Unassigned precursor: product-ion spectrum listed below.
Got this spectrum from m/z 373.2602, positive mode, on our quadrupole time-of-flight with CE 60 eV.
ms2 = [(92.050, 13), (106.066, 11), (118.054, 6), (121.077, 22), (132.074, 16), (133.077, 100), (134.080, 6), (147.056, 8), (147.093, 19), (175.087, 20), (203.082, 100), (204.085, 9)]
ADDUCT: [M+H]+
NEUTRAL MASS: 372.2525
PRECURSOR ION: C21H33N4O2+
FRAGMENTS: 203.082 C11H11N2O2+, 175.087 C10H11N2O+, 147.093 C9H11N2+, 147.056 C8H7N2O+, 133.077 C8H9N2+, 121.077 C7H9N2+, 106.066 C7H8N+, 92.050 C6H6N+
FORMULA: C21H32N4O2
GROUPS: amide, lactam, tertiary amine, aniline nitrogen, benzene ring, piperazine
NAME: 8-[4-(3,3-dimethylbutyl)piperazine-1-carbonyl]-5-methyl-2,3,4,5-tetrahydro-1H-1,5-benzodiazepin-2-one
SMILES: CN1CCC(=O)Nc2cc(C(=O)N3CCN(CCC(C)(C)C)CC3)ccc21
